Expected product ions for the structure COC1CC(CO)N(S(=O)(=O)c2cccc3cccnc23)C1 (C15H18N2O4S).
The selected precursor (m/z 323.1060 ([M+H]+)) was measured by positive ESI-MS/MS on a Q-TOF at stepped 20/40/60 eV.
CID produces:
strong (>30%): 128.0507 [C9H6N+] 323.1076 [C15H19N2O4S+]
medium (5-30%): 101.0392 160.0224 176.0174 [C9H6NOS+] 192.0123 [C9H6NO2S+]
weak (<5%): 100.0763 [C5H10NO+] 148.0224 [C8H6NS+] 178.0330 273.0699 [C14H13N2O2S+] 291.0802 [C14H15N2O3S+] 305.0960 [C15H17N2O3S+]
CCS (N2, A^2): 164.3
